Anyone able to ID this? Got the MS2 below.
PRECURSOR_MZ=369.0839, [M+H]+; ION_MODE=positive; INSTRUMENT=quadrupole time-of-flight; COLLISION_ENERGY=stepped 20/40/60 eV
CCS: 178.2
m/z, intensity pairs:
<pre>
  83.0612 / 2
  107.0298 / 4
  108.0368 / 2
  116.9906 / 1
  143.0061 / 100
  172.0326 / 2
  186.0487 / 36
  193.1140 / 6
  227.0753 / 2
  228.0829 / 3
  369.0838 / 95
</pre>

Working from [M+H]+: M = 369.0839 - 1.0073 = 368.0766 Da.
A 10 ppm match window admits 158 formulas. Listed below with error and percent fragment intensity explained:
C12H15F3N4O4S 0.0 ppm, 100%
C15H12ClF3N6 +0.6 ppm, 100%
C17H18ClFN2O2S +1.3 ppm, 100%
Coverage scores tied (C17H18ClFN2O2S, C15H12ClF3N6); formula set to C17H18ClFN2O2S (+1.3 ppm, RDBE 9).
Peak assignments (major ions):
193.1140 C11H14FN2+, loss of C6H5ClO2S
186.0487 C9H10ClFN+, loss of C8H9NO2S
143.0061 C7H5ClF+, loss of C10H14N2O2S
107.0298 C7H4F+, loss of C10H15ClN2O2S
Annotation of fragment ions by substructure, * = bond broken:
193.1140 *c1cccc(F)c1CN1CCN(*)CC1
143.0061 *Cc1c(F)cccc1Cl
107.0298 *Cc1c(*)cccc1F
Structure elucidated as O=S(=O)(c1ccccc1)N1CCN(Cc2c(F)cccc2Cl)CC1; its formula is C17H18ClFN2O2S.
